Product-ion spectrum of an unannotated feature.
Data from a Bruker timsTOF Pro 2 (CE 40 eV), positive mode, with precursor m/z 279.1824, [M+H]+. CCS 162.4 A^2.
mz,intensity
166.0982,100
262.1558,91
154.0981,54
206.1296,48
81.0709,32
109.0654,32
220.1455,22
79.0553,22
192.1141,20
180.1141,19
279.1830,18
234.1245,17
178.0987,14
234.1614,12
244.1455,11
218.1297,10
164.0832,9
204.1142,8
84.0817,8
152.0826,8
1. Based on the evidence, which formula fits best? C14H22N4O2
2. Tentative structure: COc1nc(C)nc(N2CCCC(CC(N)=O)C2)c1C
3. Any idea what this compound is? 2-[1-(6-methoxy-2,5-dimethylpyrimidin-4-yl)piperidin-3-yl]acetamide
